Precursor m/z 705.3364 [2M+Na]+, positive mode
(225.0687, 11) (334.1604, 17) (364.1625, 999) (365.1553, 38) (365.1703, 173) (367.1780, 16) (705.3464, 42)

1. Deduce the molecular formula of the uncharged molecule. C19H23N3O3
2. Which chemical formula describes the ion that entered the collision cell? C38H46N6NaO6+
3. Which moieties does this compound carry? amide; benzene ring; piperidine; pyrazole
4. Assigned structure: N1(C(=O)C(C)c2ccc3c(c2)OCCO3)CCCC(c2ccn[nH]2)C1
5. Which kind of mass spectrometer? Bruker timsTOF Pro 2
6. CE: stepped 20/40/60 eV
7. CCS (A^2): 245.1
